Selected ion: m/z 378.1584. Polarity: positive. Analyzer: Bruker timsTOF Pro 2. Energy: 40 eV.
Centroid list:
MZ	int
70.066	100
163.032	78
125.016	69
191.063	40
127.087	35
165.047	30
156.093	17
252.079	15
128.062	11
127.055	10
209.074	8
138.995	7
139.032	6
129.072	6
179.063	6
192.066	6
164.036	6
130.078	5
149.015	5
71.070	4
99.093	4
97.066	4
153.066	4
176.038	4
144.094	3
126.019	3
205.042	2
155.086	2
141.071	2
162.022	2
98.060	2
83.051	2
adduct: [M+H]+
precursor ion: C19H25ClN3O3+
fragments: 163.032 C10H8Cl+, 125.016 C7H6Cl+, 70.066 C4H8N+
diagnostic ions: 125.016 = chlorobenzyl
formula: C19H24ClN3O3
rdbe: 9
smiles: O=C(NCC1(c2cccc(Cl)c2)CCOCC1)N1CC(=O)N(C2CC2)C1
